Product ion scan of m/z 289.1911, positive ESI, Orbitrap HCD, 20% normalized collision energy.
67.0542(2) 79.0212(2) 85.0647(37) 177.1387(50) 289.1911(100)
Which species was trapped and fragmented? [M+H]+
Formula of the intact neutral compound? C17H24N2O2
Structural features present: amide; pyridine; piperidine
In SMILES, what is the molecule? O=C(C1CCCCO1)N1CCC(Cc2cccnc2)CC1
